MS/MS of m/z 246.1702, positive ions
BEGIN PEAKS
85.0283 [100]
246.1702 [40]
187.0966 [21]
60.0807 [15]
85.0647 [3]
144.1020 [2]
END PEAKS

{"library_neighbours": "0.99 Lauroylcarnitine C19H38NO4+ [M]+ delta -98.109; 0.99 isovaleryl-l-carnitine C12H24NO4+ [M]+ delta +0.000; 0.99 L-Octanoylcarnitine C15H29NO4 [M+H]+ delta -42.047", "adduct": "[M]+", "formula": "C12H24NO4+", "class": "Fatty Acyls / Fatty acid esters", "smiles": "CCCCC(=O)OC(CC(=O)O)C[N+](C)(C)C", "name": "Valerylcarnitine", "instrument": "Orbitrap ID-X", "collision_energy": "20% (normalized)"}
